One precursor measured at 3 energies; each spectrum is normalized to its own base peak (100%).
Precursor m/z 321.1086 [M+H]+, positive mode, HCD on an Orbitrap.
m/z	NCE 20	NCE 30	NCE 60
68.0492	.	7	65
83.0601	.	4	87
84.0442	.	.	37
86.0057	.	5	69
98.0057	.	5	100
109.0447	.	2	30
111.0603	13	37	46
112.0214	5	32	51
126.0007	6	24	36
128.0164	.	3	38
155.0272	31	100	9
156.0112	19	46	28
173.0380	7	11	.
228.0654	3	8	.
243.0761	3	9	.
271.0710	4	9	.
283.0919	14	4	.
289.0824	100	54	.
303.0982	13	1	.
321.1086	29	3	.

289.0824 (C12H15F2N2O2S+) rules the low-energy spectrum, and 98.0057 (C4H4NS+) rules the high-energy one.
Formula: C13H18F2N2O3S
Smiles: COCc1ncc(C(=O)NCC2(O)CCC(F)(F)CC2)s1
